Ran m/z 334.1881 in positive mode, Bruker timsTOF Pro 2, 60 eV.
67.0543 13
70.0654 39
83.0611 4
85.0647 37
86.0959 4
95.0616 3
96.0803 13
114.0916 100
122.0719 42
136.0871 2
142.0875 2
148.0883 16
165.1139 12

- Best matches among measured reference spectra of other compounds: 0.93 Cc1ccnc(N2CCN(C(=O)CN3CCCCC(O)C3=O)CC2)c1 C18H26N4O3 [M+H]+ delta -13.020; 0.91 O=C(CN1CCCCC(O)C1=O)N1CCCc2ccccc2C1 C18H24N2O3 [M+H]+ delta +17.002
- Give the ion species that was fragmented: [M+H]+
- Identify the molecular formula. C16H23N5O3
- Assign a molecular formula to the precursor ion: C16H24N5O3+
- What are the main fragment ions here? 165.1139 C8H13N4+, 148.0883 C8H10N3+, 122.0719 C6H8N3+, 114.0916 C6H12NO+, 96.0803 C6H10N+, 85.0647 C5H9O+, 70.0654 C4H8N+, 67.0543 C5H7+
- Suggested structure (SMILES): O=C(CN1CCCCC(O)C1=O)N1CCN(c2cccnn2)CC1
